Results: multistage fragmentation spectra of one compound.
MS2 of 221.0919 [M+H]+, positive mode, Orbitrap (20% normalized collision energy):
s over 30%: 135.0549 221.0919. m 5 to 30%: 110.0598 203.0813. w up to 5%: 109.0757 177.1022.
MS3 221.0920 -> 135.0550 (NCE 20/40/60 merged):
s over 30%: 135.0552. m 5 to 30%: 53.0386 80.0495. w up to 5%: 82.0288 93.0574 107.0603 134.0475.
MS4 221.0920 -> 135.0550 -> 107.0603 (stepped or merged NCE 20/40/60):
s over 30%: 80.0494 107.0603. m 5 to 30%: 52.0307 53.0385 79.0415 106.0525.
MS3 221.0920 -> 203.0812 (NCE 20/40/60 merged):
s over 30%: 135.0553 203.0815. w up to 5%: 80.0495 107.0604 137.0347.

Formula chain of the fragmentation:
C11H13N2O3+ -(C4H6O2)-> C7H7N2O+ -(CO)-> C6H7N2+
C11H13N2O3+ -(H2O)-> C11H11N2O2+
Which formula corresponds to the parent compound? C11H12N2O3. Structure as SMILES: Cc1cc(NC(=O)C2(C(=O)O)CC2)ccn1.
